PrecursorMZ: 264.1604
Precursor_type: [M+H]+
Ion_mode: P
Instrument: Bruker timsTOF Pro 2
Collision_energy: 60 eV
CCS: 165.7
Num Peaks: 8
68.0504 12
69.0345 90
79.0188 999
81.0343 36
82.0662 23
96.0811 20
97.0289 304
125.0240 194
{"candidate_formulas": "C15H21NO3 (+3.7 ppm), C13H18FN5 (-5.7 ppm), C9H22N5O2P (+7.6 ppm), C12H25NO3S (-9.1 ppm), C8H18FN7O2 (+9.6 ppm); 9 CHNOPSFCl formulas within 10 ppm", "formula": "C15H21NO3", "fragments": "125.0240 C6H5O3+; 97.0289 C5H5O2+; 81.0343 C5H5O+; 79.0188 C5H3O+; 69.0345 C4H5O+", "groups": "carboxylic acid; tertiary amine; piperidine; furan", "smiles": "CC=CCC1CCCN(Cc2ccc(C(=O)O)o2)C1", "name": "5-{[3-(but-2-en-1-yl)piperidin-1-yl]methyl}furan-2-carboxylic acid"}
